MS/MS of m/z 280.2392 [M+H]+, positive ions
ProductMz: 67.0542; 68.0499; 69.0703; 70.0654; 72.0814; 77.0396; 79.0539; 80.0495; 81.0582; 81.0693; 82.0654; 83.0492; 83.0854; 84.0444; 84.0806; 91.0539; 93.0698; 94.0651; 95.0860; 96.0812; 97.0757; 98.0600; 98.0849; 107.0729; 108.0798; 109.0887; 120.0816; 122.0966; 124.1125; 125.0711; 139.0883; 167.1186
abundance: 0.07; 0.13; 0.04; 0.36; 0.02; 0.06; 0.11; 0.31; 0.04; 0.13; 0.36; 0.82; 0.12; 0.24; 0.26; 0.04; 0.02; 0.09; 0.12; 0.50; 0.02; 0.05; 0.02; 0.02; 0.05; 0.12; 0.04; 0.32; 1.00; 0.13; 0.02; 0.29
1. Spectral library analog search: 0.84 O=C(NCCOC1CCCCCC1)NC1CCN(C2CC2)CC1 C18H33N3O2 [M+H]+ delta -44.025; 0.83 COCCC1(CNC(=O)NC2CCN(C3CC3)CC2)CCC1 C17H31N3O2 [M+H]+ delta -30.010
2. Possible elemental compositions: C13H30FN3O2 (-1.0 ppm), C16H29N3O (+3.1 ppm), C9H26FN9 (+8.6 ppm)
3. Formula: C16H29N3O
4. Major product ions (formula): 167.1186 C9H15N2O+; 124.1125 C8H14N+; 122.0966 C8H12N+; 96.0812 C6H10N+; 83.0492 C5H7O+; 82.0654 C5H8N+; 80.0495 C5H6N+; 70.0654 C4H8N+
5. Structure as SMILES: CC1(C)CN(C(=O)NC2CCN(C3CC3)CC2)C1(C)C
6. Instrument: Bruker timsTOF Pro 2
7. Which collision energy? 60 eV
8. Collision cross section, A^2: 170.0
